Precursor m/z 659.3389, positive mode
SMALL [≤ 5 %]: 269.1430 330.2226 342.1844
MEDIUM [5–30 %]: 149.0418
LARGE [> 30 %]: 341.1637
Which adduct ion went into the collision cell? [2M+Na]+. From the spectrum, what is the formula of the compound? C18H23FN2O2. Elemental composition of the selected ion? C36H46F2N4NaO4+. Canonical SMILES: N1(C(C)=O)CCC(NCc2cc3cc(F)ccc3o2)C(CC)C1. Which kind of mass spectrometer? Bruker timsTOF Pro 2. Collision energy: 40 eV. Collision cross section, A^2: 252.6.
